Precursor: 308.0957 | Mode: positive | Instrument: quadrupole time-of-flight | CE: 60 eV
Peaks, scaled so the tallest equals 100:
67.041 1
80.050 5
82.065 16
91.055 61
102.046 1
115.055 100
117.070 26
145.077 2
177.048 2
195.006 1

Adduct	[M+H]+
Neutral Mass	307.0878
Precursor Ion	C15H18NO4S+
Fragments	117.070 C9H9+; 115.055 C9H7+; 91.055 C7H7+
Diagnostic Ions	91.055 = benzyl/tropylium
Formula	C15H17NO4S
Rdbe	8
Groups	carboxylic acid; sulfonamide; benzene ring; alkyne
Smiles	C#CCCC(NS(=O)(=O)c1ccc2c(c1)CCC2)C(=O)O
Name	(2S)-2-(2,3-dihydro-1H-indene-5-sulfonamido)hex-5-ynoic acid
